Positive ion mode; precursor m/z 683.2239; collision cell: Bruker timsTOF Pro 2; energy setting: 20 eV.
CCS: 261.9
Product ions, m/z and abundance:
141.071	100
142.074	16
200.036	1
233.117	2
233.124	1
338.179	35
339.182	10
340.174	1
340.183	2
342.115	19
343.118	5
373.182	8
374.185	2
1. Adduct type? [2M+H]+
2. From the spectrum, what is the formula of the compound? C19H19NO3S
3. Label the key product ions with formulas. 342.115 C19H20NO3S+, 141.071 C11H9+
4. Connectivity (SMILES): O=S(=O)(CCO)c1ccc(NCc2ccc3ccccc3c2)cc1
